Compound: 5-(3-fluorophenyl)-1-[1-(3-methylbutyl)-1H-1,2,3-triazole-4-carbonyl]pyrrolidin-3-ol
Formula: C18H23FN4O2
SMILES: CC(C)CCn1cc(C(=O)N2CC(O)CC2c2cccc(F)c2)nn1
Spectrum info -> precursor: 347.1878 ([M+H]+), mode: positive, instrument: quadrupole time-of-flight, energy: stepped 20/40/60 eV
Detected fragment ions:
STRONG, above 30% of base peak: 225.135, 329.178, 166.098
MEDIUM, 5-30%: 234.130, 347.188, 301.172, 147.061, 140.108, 183.125, 204.082, 186.072, 162.072, 109.045, 135.058, 146.053, 174.072
CCS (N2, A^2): 180.7
